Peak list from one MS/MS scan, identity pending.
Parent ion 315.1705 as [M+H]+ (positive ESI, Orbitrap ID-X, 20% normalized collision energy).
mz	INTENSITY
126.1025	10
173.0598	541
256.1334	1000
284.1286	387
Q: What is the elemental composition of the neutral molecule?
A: C18H22N2O3
Q: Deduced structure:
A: c1cc(CC)cc2c(C(=O)N3CCCCC3C(=O)NC)coc12
